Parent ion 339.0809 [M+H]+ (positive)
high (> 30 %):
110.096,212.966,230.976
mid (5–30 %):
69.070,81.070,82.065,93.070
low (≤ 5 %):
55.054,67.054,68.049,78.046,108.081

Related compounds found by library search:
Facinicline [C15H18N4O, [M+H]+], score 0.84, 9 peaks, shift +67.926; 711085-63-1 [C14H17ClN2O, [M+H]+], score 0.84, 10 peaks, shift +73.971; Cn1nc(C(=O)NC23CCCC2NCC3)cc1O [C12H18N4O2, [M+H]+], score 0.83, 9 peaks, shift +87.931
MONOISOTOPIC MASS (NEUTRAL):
338.0742
Give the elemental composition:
C14H19BrN4O
What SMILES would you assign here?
Brc1c(C(=O)NC23CCCC2NCC3)nn2c1CCC2
Instrument:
Orbitrap ID-X
Collision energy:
NCE 60
